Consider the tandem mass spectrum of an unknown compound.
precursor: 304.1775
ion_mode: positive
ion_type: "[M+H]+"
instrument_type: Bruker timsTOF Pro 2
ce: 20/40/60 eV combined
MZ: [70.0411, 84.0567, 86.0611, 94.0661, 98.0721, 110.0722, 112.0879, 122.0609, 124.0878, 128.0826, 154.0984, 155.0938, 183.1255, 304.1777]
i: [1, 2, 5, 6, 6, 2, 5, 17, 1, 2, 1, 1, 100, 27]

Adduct [M+H]+ -> M = 304.1775 - 1.0073 = 303.1702 Da
At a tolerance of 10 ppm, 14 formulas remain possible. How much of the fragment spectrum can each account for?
C12H22FN5O3 -1.5 ppm, 100%
C15H21N5O2 +2.3 ppm, 100%
C13H26N3O3P -3.1 ppm, 100%
C14H25NO6 +6.7 ppm, 89%
C12H25N5O2S -8.8 ppm, 100%
Rather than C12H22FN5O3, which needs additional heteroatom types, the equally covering C15H21N5O2 is selected (+2.3 ppm, RDBE 8).
Going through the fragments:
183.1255 C8H15N4O+, loss of C7H7NO
122.0609 C7H8NO+, loss of C8H14N4O
112.0879 C5H10N3+, loss of C10H12N2O2
98.0721 C4H8N3+, loss of C11H14N2O2
94.0661 C6H8N+, loss of C9H14N4O2
86.0611 C4H8NO+, loss of C11H14N4O
Likely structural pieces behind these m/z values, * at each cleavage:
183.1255 *N1CCOC(c2nncn2CC)C1
122.0609 *Cc1nc(C)ccc1O
112.0879 *C(*)c1nncn1CC
98.0721 *c1nncn1CC
The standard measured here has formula C15H21N5O2 and structure n1ncn(CC)c1C1CN(Cc2nc(C)ccc2O)CCO1.
